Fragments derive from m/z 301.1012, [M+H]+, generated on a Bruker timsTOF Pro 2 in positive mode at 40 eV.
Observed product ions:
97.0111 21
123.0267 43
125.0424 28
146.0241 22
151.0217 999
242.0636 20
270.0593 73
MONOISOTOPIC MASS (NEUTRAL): 300.0932
Formula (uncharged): C16H16N2O2S
Report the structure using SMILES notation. CNC(=O)c1cccc(NC(=O)c2cc3c(s2)CCC3)c1
